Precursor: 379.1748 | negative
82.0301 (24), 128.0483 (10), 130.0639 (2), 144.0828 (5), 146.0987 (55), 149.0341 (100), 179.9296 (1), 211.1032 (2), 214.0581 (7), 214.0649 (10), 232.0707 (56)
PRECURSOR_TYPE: [M-H]-
What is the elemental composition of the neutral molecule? C19H23F3N4O
Interpreted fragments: 232.0707 C9H9F3N3O-, 214.0581 C9H7F3N3-, 149.0341 C5H4F3N2-, 82.0301 C4H4NO-
Which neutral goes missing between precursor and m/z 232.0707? C10H13N
Putative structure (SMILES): C(=O)(CCN1c2ccccc2CCC1C)NCc1cn(C)nc1C(F)(F)F
Instrument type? Bruker timsTOF Pro 2
Energy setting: 40 eV
CCS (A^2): 188.1
